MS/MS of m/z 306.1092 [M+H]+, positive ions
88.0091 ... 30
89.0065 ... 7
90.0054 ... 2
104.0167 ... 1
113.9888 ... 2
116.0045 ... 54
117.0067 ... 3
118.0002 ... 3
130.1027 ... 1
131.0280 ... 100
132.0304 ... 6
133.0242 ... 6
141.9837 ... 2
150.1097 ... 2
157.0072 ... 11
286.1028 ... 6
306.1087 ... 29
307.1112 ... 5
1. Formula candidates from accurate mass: C15H19N3S2 (-0.4 ppm), C12H17F2N3O2S (+3.2 ppm), C12H20FN3OS2 (-4.1 ppm), C14H15F4NO2 (-6.5 ppm); 44 CHNOPSFCl formulas within 10 ppm
2. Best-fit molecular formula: C12H17F2N3O2S
3. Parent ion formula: C12H18F2N3O2S+
4. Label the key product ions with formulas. 286.1028 C12H17FN3O2S+, 157.0072 C5H5N2O2S+, 88.0091 C2H4N2S+
5. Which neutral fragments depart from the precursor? FH (hydrogen fluoride) to 286.1028
6. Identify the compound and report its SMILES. COc1cnc(NC(=O)NCCC2CCC(F)(F)C2)s1
7. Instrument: Bruker timsTOF Pro 2
8. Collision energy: 20/40/60 eV combined
9. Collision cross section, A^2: 167.8
